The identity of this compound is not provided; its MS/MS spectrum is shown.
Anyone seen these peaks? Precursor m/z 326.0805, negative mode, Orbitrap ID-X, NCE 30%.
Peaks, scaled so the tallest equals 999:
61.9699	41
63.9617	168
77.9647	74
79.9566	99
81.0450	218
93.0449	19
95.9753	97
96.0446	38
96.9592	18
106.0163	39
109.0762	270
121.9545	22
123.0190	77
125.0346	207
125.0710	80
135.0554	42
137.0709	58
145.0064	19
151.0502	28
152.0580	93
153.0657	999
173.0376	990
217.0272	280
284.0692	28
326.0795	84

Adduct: [M-H]-
Neutral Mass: 327.0889
Precursor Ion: C13H16N3O5S-
Fragments: 217.0272 C7H9N2O4S-; 173.0376 C6H9N2O2S-; 153.0657 C7H9N2O2-
Formula: C13H17N3O5S
Rdbe: 7
Groups: ester, sulfonamide
Name: (3,5-DIMETHYL-4-ISOXAZOLYL)METHYL 2-ETHYL-5-METHYL-2H-1,2,6-THIADIAZINE-4-CARBOXYLATE 1,1-DIOXIDE
Smiles: CCN1C=C(C(=O)OCc2c(C)noc2C)C(C)=NS1(=O)=O
